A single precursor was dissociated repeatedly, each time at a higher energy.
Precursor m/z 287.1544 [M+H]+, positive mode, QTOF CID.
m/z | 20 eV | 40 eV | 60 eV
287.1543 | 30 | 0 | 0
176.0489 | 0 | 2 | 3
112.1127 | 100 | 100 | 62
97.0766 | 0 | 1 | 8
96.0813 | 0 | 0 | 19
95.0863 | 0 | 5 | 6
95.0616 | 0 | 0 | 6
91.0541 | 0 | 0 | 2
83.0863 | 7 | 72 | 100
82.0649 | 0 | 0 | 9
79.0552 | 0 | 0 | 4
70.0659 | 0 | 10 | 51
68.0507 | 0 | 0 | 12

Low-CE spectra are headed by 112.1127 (C7H14N+); high-CE spectra are headed by 83.0863 (C6H11+).
Assigned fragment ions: 112.1127 C7H14N+, 96.0813 C6H10N+, 83.0863 C6H11+, 70.0659 C4H8N+, 68.0507 C4H6N+. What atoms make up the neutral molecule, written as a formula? C12H22N4O2S. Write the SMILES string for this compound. Cc1cnn(C)c1S(=O)(=O)NC1CCNCC1(C)C.
